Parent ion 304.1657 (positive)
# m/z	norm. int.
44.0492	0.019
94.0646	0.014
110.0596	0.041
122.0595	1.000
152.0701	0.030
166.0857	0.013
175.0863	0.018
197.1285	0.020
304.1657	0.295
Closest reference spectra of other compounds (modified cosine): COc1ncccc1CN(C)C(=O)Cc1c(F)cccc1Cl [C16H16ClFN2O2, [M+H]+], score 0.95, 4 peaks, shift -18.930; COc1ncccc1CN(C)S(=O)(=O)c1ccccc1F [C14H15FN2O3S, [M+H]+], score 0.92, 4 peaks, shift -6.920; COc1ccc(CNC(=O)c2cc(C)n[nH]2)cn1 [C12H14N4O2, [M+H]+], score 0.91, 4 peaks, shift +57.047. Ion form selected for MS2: [M+H]+. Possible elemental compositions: C16H21N3O3 (+0.4 ppm), C14H23F2N3S (+1.1 ppm), C12H25F3NO2P (+3.0 ppm), C11H22ClN7O (+3.3 ppm), C10H22N7O2P (+3.8 ppm); 11 CHNOPSFCl formulas within 5 ppm. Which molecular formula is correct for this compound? C16H21N3O3. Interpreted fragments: 122.0595 C7H8NO+; 110.0596 C6H8NO+. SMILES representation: COc1ncccc1CN(C)C(=O)CCc1c(C)noc1C. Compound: 3-(3,5-DIMETHYL-1,2-OXAZOL-4-YL)-N-[(2-METHOXYPYRIDIN-3-YL)METHYL]-N-METHYLPROPANAMIDE. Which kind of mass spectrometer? Orbitrap ID-X. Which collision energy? NCE 20.
